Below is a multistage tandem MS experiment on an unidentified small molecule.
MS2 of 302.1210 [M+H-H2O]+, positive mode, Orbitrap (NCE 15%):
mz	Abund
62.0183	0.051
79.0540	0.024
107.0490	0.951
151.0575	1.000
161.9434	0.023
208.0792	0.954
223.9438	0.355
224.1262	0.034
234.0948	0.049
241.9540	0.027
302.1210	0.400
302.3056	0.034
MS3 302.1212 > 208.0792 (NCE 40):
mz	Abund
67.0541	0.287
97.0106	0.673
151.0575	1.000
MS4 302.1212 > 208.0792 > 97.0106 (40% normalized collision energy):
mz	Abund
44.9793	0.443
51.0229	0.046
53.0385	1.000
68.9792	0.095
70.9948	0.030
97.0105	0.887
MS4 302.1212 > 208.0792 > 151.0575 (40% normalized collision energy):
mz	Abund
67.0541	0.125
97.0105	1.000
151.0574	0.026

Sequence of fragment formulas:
C17H20NO2S+ -(C6H6O)-> C11H14NOS+ -(C6H9NO)-> C5H5S+
C17H20NO2S+ -(C6H6O)-> C11H14NOS+ -(C2H3NO)-> C9H11S+
1. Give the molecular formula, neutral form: C17H21NO3S
2. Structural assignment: O=C(NCCC(O)c1ccco1)C1(c2cccs2)CCCC1
